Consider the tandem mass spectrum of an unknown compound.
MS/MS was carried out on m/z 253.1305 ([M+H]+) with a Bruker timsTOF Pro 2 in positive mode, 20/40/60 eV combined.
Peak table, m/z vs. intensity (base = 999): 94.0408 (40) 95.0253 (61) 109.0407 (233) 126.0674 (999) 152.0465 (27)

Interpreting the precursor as [M+H]+ gives M = 253.1305 - 1.0073, i.e. 252.1232 Da.
Filtering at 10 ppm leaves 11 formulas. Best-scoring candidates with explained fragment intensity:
C8H17FN4O4 -0.6 ppm, 100%
C9H21N2O4P -2.7 ppm, 100%
C11H16N4O3 +3.9 ppm, 100%
Result: C11H16N4O3 (+3.9 ppm, RDBE 6). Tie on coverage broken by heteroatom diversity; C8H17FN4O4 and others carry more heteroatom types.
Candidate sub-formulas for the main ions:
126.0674 C5H8N3O+, loss of C6H9NO2
109.0407 C5H5N2O+, loss of C6H12N2O2
95.0253 C4H3N2O+, loss of C7H14N2O2
94.0408 C4H4N3+, loss of C7H13NO3
Annotation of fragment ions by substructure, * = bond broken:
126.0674 *Nc1ccnc(OC)n1
109.0407 *c1ccnc(OC)n1
95.0253 *Oc1nccc(*)n1
94.0408 *Nc1ccnc(*)n1
Taken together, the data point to COc1nccc(NC(=O)NC2(CO)CCC2)n1 (C11H16N4O3).
